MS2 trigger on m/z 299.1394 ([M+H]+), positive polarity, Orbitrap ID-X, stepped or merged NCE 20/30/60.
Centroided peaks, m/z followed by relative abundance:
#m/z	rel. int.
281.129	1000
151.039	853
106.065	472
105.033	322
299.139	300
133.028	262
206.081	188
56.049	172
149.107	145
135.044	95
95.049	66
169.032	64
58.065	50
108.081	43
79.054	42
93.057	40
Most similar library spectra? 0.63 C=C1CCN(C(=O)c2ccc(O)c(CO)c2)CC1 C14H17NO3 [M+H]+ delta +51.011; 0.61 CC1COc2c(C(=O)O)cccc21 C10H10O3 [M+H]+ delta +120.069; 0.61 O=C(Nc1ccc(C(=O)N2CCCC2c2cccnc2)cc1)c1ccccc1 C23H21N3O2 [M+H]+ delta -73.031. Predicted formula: C17H18N2O3. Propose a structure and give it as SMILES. O=C(O)c1cccc2c1OCCN(CCc1cccnc1)C2.
